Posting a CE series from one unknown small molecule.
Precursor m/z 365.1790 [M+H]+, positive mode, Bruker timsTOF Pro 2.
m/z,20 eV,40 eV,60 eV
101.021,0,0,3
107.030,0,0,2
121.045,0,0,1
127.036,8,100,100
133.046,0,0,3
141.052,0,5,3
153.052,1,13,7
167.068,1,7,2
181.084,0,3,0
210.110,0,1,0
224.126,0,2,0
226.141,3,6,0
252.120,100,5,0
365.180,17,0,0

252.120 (C14H16F2NO+) is most intense at low collision energy but is overtaken by 127.036 (C7H5F2+) at high collision energy.
Give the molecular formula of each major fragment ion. 252.120 C14H16F2NO+; 153.052 C9H7F2+; 127.036 C7H5F2+. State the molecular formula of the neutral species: C18H22F2N4O2. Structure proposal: N1(C(=O)NCc2noc(C)n2)CCC(CCc2ccc(F)cc2F)CC1. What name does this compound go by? 4-[2-(2,4-difluorophenyl)ethyl]-N-[(5-methyl-1,2,4-oxadiazol-3-yl)methyl]piperidine-1-carboxamide.
